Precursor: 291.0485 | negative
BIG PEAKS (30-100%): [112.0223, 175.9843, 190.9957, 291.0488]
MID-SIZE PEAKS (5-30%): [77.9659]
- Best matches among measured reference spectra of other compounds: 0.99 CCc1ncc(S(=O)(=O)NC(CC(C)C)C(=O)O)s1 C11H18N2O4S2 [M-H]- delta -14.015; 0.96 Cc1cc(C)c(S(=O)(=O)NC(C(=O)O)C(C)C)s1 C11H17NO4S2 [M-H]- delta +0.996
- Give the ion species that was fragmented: [M-H]-
- What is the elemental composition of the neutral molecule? C10H16N2O4S2
- Which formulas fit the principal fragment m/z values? 190.9957 C5H7N2O2S2-, 175.9843 C5H6NO2S2-, 112.0223 C5H6NS-, 77.9659 NO2S-
- Which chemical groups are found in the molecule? carboxylic acid; sulfonamide; thiazole
- Structure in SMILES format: CCc1ncc(S(=O)(=O)NC(C(=O)O)C(C)C)s1
- MS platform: Bruker timsTOF Pro 2
- Collision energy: stepped 20/40/60 eV
- CCS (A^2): 161.8
